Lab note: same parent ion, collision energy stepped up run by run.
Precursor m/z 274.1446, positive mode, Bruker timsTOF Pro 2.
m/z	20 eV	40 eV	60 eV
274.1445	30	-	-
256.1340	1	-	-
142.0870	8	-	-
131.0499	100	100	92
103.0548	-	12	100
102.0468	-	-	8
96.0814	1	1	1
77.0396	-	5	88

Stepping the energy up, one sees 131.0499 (C9H7O+) lose its lead to 103.0548 (C8H7+).
{"adduct": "[M+H]+", "formula": "C16H19NO3", "name": "rac-(3R,4R)-1-[(1-benzofuran-3-yl)methyl]-3,4-dimethylpyrrolidine-3-carboxylic acid", "smiles": "c1(CN2CC(C)C(C)(C(=O)O)C2)coc2ccccc12"}
